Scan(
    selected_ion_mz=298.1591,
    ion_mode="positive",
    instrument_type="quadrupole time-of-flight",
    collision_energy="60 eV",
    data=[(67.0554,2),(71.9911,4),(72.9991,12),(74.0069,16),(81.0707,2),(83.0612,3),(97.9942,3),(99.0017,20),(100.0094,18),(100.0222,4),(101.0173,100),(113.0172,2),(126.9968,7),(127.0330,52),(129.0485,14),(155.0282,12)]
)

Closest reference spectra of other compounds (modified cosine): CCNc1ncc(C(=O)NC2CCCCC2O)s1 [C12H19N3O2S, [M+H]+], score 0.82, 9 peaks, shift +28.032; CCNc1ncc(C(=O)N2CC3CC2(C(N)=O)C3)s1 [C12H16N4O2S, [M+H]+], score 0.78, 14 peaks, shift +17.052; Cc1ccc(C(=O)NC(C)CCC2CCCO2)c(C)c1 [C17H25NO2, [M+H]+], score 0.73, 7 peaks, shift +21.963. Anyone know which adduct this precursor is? [M+H]+. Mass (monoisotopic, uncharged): 297.1511. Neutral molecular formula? C14H23N3O2S. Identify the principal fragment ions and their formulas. 129.0485 C5H9N2S+; 127.0330 C5H7N2S+; 101.0173 C3H5N2S+; 100.0094 C3H4N2S+; 99.0017 C3H3N2S+. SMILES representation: CCNc1ncc(C(=O)NCC2CCCC(C)(C)O2)s1.
